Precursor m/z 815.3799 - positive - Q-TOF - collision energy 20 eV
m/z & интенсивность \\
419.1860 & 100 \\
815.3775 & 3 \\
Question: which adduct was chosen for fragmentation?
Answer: [2M+Na]+
Question: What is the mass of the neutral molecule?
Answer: 396.1962
Question: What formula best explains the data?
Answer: C22H25FN4O2
